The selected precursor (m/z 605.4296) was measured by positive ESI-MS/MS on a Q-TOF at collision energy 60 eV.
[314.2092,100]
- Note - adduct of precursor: [2M+Na]+
- Candidate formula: C18H29NO2
